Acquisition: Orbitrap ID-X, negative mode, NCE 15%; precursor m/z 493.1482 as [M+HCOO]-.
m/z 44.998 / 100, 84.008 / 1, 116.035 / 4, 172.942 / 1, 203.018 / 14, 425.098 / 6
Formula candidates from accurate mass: C17H23F3N6O3S (-1.0 ppm), C12H29N6O8PS (-1.2 ppm), C17H21ClN10O3 (+3.0 ppm); 130 CHNOPSFCl formulas within 5 ppm. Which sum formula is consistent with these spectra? C17H23F3N6O3S. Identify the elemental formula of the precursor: C18H24F3N6O5S-. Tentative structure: O=S(=O)(N1CCCCCC1)N1CCC(COc2ccc3nnc(C(F)(F)F)n3n2)C1.
